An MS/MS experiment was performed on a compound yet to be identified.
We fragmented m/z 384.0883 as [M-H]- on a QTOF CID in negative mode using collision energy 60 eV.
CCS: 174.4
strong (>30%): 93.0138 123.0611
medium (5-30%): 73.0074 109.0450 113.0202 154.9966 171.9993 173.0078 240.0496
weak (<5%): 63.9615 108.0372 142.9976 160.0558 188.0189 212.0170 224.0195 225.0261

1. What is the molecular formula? C18H18F3NO3S
2. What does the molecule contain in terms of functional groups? sulfonamide, benzene ring, aryl fluoride
3. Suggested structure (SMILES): c1(C)cc(F)ccc1S(=O)(=O)NC1(c2ccc(F)cc2F)CCOCC1
4. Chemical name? N-[4-(2,4-difluorophenyl)oxan-4-yl]-4-fluoro-2-methylbenzene-1-sulfonamide
